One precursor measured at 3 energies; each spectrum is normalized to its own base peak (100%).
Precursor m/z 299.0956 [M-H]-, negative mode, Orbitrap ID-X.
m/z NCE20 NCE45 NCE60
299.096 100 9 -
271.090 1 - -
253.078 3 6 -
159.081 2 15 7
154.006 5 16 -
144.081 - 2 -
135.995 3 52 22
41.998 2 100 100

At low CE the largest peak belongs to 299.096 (C17H16ClN2O-); by high CE, 41.998 (CNO-) is largest.
1. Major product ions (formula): 154.006 C7H5ClNO-; 135.995 C7H3ClN-; 41.998 CNO-
2. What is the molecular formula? C17H17ClN2O
3. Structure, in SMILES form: Cc1cc(C)c(C=NNC(=O)c2cccc(Cl)c2)c(C)c1
